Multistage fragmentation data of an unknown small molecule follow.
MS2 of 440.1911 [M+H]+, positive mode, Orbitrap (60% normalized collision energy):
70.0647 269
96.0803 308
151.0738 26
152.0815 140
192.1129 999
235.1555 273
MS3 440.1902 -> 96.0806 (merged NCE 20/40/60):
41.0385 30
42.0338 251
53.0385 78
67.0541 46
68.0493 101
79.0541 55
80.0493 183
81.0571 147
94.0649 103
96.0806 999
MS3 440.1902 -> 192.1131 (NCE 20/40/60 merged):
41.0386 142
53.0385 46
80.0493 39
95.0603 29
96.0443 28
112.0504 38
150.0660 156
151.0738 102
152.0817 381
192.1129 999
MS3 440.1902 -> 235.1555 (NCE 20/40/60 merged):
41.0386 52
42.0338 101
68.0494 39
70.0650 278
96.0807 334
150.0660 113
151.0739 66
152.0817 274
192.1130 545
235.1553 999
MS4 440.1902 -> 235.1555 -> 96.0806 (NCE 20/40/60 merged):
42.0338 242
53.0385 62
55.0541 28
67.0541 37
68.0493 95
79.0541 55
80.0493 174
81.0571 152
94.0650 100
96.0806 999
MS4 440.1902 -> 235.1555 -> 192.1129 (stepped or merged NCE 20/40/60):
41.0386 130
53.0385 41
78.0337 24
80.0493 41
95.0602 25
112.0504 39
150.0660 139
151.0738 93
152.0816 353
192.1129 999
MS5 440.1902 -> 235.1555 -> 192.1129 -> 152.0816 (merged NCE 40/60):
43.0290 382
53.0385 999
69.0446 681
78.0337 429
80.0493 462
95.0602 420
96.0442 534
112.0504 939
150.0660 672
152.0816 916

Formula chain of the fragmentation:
C20H25F3N5O3+ -(C14H15F3N4O3)-> C6H10N+
C20H25F3N5O3+ -(C10H11F3N2O2)-> C10H14N3O+
C20H25F3N5O3+ -(C8H6F3NO2)-> C12H19N4O+ -(C6H9N3O)-> C6H10N+
C20H25F3N5O3+ -(C8H6F3NO2)-> C12H19N4O+ -(C2H5N)-> C10H14N3O+ -(C3H4)-> C7H10N3O+
formula	C20H24F3N5O3
smiles	Cn1nc(C2CCN(CC(=O)Nc3ccc(OC(F)(F)F)cc3)CC2)n(C2CC2)c1=O
